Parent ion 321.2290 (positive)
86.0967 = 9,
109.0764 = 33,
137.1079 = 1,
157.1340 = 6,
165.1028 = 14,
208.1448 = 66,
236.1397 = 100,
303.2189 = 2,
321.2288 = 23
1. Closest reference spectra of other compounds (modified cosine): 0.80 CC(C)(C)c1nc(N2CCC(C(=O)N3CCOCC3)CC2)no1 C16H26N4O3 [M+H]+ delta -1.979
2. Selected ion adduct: [M+H]+
3. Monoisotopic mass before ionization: 320.2212
4. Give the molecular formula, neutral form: C17H28N4O2
5. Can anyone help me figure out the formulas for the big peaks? 236.1397 C12H18N3O2+, 208.1448 C11H18N3O+, 165.1028 C9H13N2O+, 157.1340 C8H17N2O+, 109.0764 C6H9N2+, 86.0967 C5H12N+
6. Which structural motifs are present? amide, pyrazole
7. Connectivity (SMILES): Cc1n[nH]c(C)c1CC(C)C(=O)NC(C)C(=O)NC1CCCC1
8. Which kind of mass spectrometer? Bruker timsTOF Pro 2
9. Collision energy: 20 eV
10. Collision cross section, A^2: 178.9
